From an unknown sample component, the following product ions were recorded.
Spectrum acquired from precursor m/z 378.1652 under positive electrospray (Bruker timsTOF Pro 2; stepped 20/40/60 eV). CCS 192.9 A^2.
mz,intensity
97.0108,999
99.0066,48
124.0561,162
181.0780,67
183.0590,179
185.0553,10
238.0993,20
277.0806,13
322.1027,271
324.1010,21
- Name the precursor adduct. [M+H]+
- What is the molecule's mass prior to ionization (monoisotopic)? 377.1573
- Parent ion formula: C19H25FN3O2S+
- Which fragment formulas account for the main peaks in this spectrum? 322.1027 C15H17FN3O2S+; 183.0590 C8H11N2OS+; 97.0108 C5H5S+
- What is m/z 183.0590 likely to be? C8H11N2OS+
- Which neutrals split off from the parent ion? C4H8 (butene) to 322.1027
- What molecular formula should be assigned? C19H24FN3O2S
- Equivalents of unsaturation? 9
- Contained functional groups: amide; tertiary amine; benzene ring; thiophene; aryl fluoride
- Annotated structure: CC(C)(C)N(CC(=O)NCc1cccs1)CC(=O)Nc1ccc(F)cc1
